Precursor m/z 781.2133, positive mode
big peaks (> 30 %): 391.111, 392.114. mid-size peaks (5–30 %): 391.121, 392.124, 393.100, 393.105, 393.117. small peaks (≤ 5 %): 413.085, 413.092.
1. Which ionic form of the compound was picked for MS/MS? [2M+H]+
2. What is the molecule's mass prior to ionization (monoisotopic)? 390.1032
3. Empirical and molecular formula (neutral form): C14H22N4O5S2
4. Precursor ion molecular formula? C28H45N8O10S4+
5. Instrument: Bruker timsTOF Pro 2
6. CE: 20 eV
7. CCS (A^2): 255.4
